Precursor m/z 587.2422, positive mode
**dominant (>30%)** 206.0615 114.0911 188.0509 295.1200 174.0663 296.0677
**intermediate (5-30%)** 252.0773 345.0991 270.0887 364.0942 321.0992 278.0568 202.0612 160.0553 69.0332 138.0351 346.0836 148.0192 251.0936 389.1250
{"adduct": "[M+H]+", "neutral_mass": "586.2340", "formula": "C31H31FN6O5", "fragments": "206.0615 C11H9FNO2+; 188.0509 C11H7FNO+; 114.0911 C6H12NO+", "name": "Tyrosine kinase inhibitor", "smiles": "O=C(NCCN1CCOCC1)c1cc2c(Oc3ccc(NC(=O)C4(C(=O)Nc5ccc(F)cc5)CC4)cc3)ccnc2[nH]1", "instrument": "Orbitrap ID-X", "collision_energy": "60% (normalized)"}
